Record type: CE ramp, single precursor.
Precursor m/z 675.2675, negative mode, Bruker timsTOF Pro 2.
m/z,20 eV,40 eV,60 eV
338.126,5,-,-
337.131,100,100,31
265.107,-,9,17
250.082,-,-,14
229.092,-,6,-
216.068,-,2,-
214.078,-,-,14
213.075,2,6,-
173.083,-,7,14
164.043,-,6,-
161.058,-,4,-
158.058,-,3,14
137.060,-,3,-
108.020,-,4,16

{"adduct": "[2M-H]-", "fragments": "337.131 C18H17N4O3-, 173.083 C9H9N4-", "formula": "C18H18N4O3", "smiles": "COc1ccc(OC(C)C(=O)Nc2cccc(-c3nnc[nH]3)c2)cc1"}
